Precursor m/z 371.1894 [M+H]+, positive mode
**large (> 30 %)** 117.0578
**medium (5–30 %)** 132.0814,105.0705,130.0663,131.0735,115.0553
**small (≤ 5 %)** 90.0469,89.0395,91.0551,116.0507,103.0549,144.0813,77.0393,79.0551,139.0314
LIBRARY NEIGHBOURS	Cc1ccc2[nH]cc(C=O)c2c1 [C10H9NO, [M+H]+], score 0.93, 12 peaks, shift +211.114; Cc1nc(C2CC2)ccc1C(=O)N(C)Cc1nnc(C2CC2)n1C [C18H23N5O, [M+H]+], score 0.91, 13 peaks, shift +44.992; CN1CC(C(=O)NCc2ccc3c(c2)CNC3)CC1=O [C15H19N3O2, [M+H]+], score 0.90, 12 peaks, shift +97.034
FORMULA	C22H27ClN2O
SMILES	OC1CCN(Cc2cccc(NC3CC(c4ccccc4Cl)C3)c2)CC1
INSTRUMENT	Bruker timsTOF Pro 2
COLLISION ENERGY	60 eV
CCS	195.6
